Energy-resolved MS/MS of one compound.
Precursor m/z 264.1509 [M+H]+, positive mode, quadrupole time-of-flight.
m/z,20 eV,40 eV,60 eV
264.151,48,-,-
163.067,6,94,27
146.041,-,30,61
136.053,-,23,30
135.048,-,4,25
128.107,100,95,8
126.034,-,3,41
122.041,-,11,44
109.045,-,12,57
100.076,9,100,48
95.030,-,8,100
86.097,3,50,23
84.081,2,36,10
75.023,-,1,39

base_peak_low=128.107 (C7H14NO+); base_peak_high=95.030 (C6H4F+)
1. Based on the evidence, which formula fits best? C14H18FN3O
2. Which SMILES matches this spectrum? N#Cc1cc(F)ccc1NCCN1CCCOCC1
